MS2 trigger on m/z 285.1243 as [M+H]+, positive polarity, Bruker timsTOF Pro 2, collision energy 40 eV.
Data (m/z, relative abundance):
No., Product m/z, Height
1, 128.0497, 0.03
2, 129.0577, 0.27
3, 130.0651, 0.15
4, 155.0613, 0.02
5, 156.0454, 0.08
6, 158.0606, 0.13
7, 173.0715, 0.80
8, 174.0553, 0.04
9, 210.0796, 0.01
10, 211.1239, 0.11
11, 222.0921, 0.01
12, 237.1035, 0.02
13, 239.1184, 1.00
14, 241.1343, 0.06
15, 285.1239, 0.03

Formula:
C16H16N2O3
Give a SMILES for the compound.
c1ccc2cc(C(=O)NC3(C(=O)O)CCCC3)ccc2n1
